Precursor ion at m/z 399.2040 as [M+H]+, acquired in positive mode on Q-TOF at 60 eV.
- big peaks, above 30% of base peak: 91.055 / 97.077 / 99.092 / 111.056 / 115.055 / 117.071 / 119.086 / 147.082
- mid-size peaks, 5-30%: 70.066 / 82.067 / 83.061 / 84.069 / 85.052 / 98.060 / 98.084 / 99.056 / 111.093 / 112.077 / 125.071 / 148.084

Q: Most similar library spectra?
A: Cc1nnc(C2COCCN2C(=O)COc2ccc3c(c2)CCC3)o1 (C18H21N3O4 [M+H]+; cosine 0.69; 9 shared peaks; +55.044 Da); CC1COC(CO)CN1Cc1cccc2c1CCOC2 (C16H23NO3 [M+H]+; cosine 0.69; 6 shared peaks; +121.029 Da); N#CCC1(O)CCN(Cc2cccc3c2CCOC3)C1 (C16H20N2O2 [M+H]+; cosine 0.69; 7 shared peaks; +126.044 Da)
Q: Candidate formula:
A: C21H26N4O4
Q: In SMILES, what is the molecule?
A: Cc1cc(NC(=O)CN2CCN(C(=O)COc3ccc4c(c3)CCC4)CC2)no1
